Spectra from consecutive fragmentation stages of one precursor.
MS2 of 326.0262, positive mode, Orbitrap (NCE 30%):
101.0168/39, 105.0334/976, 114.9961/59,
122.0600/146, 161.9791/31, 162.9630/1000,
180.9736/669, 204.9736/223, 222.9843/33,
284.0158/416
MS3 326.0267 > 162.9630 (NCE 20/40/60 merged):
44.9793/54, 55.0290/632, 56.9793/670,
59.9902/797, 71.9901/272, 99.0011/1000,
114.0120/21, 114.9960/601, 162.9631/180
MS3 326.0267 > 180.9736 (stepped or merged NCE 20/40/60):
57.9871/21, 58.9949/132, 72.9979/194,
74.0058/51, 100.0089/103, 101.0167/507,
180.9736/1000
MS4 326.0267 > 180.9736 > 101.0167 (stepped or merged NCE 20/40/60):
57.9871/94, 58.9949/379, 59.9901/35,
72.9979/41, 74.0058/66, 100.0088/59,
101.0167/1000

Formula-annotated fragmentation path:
C12H12N3O4S2+ -(C9H9NO2)-> C3H3N2O2S2+
Which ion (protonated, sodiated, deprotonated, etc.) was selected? [M+H]+. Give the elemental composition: C12H11N3O4S2. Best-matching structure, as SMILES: CC(=O)Nc1ncc(S(=O)(=O)NC(=O)c2ccccc2)s1.
